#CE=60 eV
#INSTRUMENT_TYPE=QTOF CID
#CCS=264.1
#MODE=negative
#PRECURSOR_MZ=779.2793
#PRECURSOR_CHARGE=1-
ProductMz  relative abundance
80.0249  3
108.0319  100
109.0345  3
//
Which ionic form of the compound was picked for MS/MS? [2M-H]-. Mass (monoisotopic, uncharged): 390.1440. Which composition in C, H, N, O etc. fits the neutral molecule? C20H18N6O3. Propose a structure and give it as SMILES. Cc1cccc(Oc2cccc(NC(=O)CCc3nc(-c4nnc[nH]4)no3)c2)c1.
